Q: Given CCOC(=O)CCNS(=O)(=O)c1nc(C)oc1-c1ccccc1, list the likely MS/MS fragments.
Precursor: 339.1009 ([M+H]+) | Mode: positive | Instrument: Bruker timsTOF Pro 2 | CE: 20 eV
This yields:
Strong, >30% | 240.033 293.060 [C13H13N2O4S+]
Medium, 5-30% | 239.049 [C10H11N2O3S+] 222.023 [C10H8NO3S+] 251.050 [C11H11N2O3S+] 339.101 [C15H19N2O5S+] 160.077 [C10H10NO+]
Weak, <5% | 105.034 158.061 [C10H8NO+]
CCS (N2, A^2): 176.4
